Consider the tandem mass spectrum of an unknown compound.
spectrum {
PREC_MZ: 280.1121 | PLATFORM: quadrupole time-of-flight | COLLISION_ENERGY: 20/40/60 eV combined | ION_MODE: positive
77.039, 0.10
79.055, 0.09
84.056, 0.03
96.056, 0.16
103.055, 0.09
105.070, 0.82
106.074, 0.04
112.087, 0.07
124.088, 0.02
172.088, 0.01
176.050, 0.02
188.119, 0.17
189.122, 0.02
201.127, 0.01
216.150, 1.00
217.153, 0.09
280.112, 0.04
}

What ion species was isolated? [M+H]+. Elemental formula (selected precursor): C13H18N3O2S+. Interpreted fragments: 105.070 C8H9+, 96.056 C4H6N3+, 77.039 C6H5+. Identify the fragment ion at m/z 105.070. C8H9+. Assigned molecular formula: C13H17N3O2S. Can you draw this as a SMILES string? CCn1c(C)nnc1S(=O)(=O)Cc1ccc(C)cc1. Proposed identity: 4-ethyl-3-methyl-5-[(4-methylphenyl)methanesulfonyl]-4H-1,2,4-triazole.
